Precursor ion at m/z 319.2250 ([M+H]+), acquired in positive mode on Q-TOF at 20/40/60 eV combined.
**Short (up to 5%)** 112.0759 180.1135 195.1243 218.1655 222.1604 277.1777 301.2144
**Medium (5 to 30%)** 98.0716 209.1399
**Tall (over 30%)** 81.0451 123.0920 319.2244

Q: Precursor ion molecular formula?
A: C16H27N6O+
Q: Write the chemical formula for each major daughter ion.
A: 301.2144 C16H25N6+; 209.1399 C10H17N4O+; 123.0920 C7H11N2+; 98.0716 C4H8N3+; 81.0451 C4H5N2+
Q: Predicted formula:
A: C16H26N6O
Q: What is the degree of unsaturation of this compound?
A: 7
Q: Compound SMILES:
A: Cn1cnnc1CC1(O)CCCN(Cc2ccnn2C(C)C)C1
